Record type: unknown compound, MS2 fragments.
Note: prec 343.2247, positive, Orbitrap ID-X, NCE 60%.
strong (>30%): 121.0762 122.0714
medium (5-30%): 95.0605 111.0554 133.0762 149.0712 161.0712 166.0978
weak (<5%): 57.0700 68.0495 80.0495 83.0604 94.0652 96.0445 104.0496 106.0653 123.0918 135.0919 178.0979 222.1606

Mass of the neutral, [M+H]+ basis: 343.2247 - 1.0073 = 342.2174 Da
My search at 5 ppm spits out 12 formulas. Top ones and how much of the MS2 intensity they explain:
C15H27FN6O2 -1.5 ppm, 97%
C18H26N6O +1.8 ppm, 100%
C16H31N4O2P -3.0 ppm, 97%
C17H31ClN4O -3.6 ppm, 87%
Fragment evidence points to C18H26N6O; deviation +1.8 ppm, 9 rings plus double bonds.
Can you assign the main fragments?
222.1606 C12H20N3O+, loss of C6H7N3
166.0978 C8H12N3O+, loss of C10H15N3
161.0712 C9H9N2O+, loss of C9H18N4
149.0712 C8H9N2O+, loss of C10H18N4
133.0762 C8H9N2+, loss of C10H18N4O
122.0714 C6H8N3+, loss of C12H19N3O
121.0762 C7H9N2+, loss of C11H18N4O
95.0605 C5H7N2+, loss of C13H20N4O
57.0700 C4H9+, loss of C14H18N6O; butyl cation
Q: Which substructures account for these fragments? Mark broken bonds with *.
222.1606 *C1CC(=O)N(C(C)(C)C)C1c1cnn(C)c1
166.0978 *C1CC(=O)N(*)C1c1cnn(C)c1
122.0714 *CNc1ncc(C)cn1
95.0605 *c1ncc(C)cn1
Confirmed: Cc1cnc(NCC2CC(=O)N(C(C)(C)C)C2c2cnn(C)c2)nc1 (C18H26N6O).
